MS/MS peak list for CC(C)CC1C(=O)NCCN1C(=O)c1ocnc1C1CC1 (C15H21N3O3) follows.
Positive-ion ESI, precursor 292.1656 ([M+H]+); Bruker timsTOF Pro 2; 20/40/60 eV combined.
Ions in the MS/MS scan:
TALL (above 30% of base peak):
179.082	264.171
MEDIUM (5-30%):
80.050	108.045	136.040	292.165
SHORT (below 5%):
81.034	109.028	135.056
CCS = 166.9
